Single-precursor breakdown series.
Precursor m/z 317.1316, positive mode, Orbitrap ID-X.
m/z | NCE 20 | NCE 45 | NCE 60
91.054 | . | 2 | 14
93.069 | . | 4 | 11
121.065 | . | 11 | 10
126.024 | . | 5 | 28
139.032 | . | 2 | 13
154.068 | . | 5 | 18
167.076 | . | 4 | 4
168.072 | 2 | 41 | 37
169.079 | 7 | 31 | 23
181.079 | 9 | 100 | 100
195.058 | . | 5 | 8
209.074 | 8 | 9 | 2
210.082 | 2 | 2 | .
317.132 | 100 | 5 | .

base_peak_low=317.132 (C17H21N2O2S+); base_peak_high=181.079 (C9H13N2S+)
{"adduct": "[M+H]+", "fragments": "181.079 C9H13N2S+; 169.079 C8H13N2S+; 168.072 C8H12N2S+; 154.068 C8H12NS+; 139.032 C6H7N2S+; 126.024 C5H6N2S+; 121.065 C8H9O+; 93.069 C7H9+", "formula": "C17H20N2O2S", "smiles": "Cc1cccc(OCC(=O)Nc2nc3c(s2)CCC(C)C3)c1"}
